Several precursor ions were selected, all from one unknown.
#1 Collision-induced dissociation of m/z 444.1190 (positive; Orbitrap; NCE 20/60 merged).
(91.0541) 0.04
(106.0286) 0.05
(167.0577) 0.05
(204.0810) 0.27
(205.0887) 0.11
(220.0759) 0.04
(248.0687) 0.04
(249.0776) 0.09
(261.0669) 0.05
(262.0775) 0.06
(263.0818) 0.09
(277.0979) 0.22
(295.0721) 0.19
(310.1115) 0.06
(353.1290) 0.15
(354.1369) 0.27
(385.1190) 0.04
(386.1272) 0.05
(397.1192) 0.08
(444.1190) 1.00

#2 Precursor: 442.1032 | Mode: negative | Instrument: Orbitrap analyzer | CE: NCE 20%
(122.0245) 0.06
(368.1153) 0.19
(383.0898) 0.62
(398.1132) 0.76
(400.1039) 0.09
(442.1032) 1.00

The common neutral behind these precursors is 443.1117 from 444.1190 as [M+H]+, 443.1105 from 442.1032 as [M-H]-.
Which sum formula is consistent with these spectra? C24H17N3O6. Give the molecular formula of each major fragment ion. from the [M-H]- precursor, 398.1132 C23H16N3O4-; 368.1153 C23H16N2O3-; 122.0245 C6H4NO2-. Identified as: QNZ46. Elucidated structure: COc1ccc2nc(C=Cc3cccc([N+](=O)[O-])c3)n(-c3ccc(C(=O)O)cc3)c(=O)c2c1.
